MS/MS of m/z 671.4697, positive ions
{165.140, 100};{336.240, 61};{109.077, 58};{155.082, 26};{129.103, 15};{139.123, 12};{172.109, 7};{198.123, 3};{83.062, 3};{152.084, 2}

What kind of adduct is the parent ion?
[2M+H]+
Proposed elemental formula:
C17H29N5O2
Sum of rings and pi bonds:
6
What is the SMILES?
Cc1nn(C(C)(C)C)cc1C(C)NC(=O)NCC(=O)N1CCCC1
Q: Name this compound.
1-[1-(1-tert-butyl-3-methyl-1H-pyrazol-4-yl)ethyl]-3-[2-oxo-2-(pyrrolidin-1-yl)ethyl]urea
MS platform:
Bruker timsTOF Pro 2
Collision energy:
20/40/60 eV combined
Collision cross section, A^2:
256.7
